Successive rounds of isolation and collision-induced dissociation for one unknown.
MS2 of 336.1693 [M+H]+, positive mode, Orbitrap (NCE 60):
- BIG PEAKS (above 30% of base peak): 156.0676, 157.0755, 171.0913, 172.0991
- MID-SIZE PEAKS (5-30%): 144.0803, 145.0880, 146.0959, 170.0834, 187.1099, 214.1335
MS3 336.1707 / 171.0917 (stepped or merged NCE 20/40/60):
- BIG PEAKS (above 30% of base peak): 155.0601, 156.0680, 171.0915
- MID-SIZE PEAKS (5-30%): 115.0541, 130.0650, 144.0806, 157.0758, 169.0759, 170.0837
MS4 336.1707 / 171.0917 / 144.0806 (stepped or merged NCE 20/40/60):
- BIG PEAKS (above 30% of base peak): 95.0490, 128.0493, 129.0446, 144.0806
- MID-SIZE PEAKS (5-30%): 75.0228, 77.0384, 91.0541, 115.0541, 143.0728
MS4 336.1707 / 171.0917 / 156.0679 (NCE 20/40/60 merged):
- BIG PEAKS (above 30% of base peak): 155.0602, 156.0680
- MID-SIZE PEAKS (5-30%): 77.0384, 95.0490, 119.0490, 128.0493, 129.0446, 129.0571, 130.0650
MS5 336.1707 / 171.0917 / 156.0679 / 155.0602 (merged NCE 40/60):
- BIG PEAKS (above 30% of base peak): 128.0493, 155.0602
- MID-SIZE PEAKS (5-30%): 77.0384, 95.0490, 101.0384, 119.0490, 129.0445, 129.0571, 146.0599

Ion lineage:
C20H22N3O2+, minus C9H11NO2 gives C11H11N2+, minus CHN gives C10H10N+
C20H22N3O2+, minus C9H11NO2 gives C11H11N2+, minus CH3 gives C10H8N2+, minus H gives C10H7N2+
- What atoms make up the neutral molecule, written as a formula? C20H21N3O2
- Identify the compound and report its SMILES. Cc1c(C=NNC(=O)C(C)Oc2ccccc2)c2ccccc2n1C
